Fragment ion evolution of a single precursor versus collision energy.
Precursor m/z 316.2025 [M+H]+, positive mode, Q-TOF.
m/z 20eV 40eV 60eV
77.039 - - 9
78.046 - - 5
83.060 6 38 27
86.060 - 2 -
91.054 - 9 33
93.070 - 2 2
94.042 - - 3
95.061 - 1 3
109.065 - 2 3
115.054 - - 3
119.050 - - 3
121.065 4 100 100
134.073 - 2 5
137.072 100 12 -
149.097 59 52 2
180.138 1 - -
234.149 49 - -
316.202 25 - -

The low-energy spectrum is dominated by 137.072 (C7H9N2O+), the high-energy spectrum by 121.065 (C8H9O+).
{"fragments": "234.149 C14H20NO2+; 149.097 C10H13O+; 137.072 C7H9N2O+; 121.065 C8H9O+; 91.054 C7H7+; 83.060 C4H7N2+", "formula": "C18H25N3O2", "smiles": "COc1ccc(CC(C)N(C)C(=O)CCn2cc(C)cn2)cc1"}
